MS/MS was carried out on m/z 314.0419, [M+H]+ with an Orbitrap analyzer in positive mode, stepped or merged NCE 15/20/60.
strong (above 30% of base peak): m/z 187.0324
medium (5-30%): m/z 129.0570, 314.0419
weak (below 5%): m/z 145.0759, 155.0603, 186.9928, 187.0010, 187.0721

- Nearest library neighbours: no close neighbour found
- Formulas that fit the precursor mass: C11H8FN3O7 (0.0 ppm), C15H11N3OS2 (+0.9 ppm), C13H16NO2PS2 (-4.4 ppm); 38 CHNOPSFCl formulas within 5 ppm
- Suggest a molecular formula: C15H11N3OS2
- Unsaturation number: 12
- Any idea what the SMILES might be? c1(NC(=S)NC(=O)c2cccs2)cccc2ncccc12
